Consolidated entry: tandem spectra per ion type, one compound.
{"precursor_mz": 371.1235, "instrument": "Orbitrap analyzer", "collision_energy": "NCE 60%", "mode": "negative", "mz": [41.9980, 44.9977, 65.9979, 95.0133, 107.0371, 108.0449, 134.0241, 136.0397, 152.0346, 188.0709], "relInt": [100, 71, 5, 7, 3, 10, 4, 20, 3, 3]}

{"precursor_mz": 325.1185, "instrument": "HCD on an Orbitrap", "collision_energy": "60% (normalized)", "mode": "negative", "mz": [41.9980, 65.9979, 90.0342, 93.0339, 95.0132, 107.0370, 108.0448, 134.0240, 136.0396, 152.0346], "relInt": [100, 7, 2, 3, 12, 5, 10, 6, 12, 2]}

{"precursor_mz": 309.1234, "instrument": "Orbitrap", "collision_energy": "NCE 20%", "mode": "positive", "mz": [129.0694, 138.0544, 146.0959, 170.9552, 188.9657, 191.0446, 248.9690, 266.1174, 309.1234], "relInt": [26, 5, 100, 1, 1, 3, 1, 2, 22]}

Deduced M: 326.1253 from 371.1235 as [M+HCOO]-, 326.1258 from 325.1185 as [M-H]-, 326.1267 from 309.1234 as [M+H-H2O]+.
Formula	C18H18N2O4
Fragments	from the [M+HCOO]- precursor, 136.0397 C7H6NO2-, 108.0449 C6H6NO-, 95.0133 C5H3O2-, 44.9977 CHO2-, 41.9980 CNO-
Smiles	O=C(NCC1(O)CCc2ccccc21)Nc1ccc2c(c1)OCO2
